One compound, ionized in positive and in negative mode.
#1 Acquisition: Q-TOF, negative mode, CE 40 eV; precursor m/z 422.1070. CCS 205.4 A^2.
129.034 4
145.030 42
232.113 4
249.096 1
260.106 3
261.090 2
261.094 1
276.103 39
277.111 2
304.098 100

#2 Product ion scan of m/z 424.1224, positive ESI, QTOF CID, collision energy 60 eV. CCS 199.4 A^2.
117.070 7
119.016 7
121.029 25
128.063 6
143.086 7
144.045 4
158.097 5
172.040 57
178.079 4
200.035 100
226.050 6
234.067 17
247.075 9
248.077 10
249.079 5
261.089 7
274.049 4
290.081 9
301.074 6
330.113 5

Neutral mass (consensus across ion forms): 423.1143 from 422.1070 as [M-H]-, 423.1151 from 424.1224 as [M+H]+
1. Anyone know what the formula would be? C23H21NO5S
2. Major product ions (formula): from the [M+H]+ precursor, 248.077 C13H14NO2S+, 247.075 C17H11O2+, 234.067 C16H10O2+, 200.035 C11H6NO3+, 172.040 C10H6NO2+
3. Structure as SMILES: CCc1ccc(C2c3c(oc4ccccc4c3=O)C(=O)N2C2CCS(=O)(=O)C2)cc1
